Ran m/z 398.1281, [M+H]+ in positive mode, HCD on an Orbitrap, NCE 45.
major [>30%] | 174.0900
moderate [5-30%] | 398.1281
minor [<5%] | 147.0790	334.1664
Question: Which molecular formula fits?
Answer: C19H19N5O3S
Question: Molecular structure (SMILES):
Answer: Cn1cnnc1-c1ccc(NS(=O)(=O)c2ccc(N3CCCC3=O)cc2)cc1
